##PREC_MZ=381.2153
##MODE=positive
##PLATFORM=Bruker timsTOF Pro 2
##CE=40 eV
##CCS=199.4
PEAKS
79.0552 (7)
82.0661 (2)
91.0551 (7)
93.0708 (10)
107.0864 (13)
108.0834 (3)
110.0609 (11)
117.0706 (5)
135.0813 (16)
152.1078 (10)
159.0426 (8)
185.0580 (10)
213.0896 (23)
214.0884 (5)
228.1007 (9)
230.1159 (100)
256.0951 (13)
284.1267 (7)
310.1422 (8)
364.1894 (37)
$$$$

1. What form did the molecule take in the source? [M+H]+
2. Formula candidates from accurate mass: C21H27F3N2O (+1.3 ppm), C14H24F4N8 (+5.3 ppm), C16H28N8OS (-7.0 ppm), C16H34ClN4O2P (-7.3 ppm), C12H29N8O4P (+8.1 ppm); 53 CHNOPSFCl formulas within 10 ppm
3. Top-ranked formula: C21H27F3N2O
4. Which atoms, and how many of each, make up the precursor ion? C21H28F3N2O+
5. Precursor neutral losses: H3N (ammonia) to 364.1894
6. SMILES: NC1CCC2(CC1)CC2C(=O)N1CCC(c2ccc(C(F)(F)F)cc2)CC1
